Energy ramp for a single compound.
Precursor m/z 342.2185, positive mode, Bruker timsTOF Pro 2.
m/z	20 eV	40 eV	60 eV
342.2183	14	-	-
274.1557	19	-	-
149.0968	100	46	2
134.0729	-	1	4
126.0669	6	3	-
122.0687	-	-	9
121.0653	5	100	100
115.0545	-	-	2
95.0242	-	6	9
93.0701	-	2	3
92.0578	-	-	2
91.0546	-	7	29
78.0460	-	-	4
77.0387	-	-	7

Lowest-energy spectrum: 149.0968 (C10H13O+) on top. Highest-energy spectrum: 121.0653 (C8H9O+) on top.
- Give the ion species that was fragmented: [M+H]+
- Annotate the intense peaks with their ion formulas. 274.1557 C15H20N3O2+, 149.0968 C10H13O+, 121.0653 C8H9O+, 91.0546 C7H7+
- What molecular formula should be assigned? C20H27N3O2
- Canonical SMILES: COc1ccc(CC(C)N(C)C(=O)c2ccnn2C2CCCC2)cc1
